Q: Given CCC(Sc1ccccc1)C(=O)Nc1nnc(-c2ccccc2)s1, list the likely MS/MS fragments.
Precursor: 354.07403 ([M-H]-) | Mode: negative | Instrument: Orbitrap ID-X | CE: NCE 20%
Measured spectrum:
tall, over 30% | 354.07148 [C18H16N3OS2-]
medium, 5 to 30% | 176.02725 [C8H6N3S-], 109.01077 [C6H5S-], 252.05806
short, up to 5% | 219.05797, 192.98831, 57.97497, 244.05307
